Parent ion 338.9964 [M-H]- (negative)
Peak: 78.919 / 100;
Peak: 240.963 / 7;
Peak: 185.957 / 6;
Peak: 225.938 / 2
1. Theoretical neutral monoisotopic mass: 340.0034
2. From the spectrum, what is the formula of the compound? C11H12BrF3N2O2
3. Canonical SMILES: COc1ncc(Br)cc1CNC(=O)C(C)C(F)(F)F
4. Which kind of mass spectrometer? Bruker timsTOF Pro 2
5. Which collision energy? 40 eV
6. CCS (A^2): 164.8
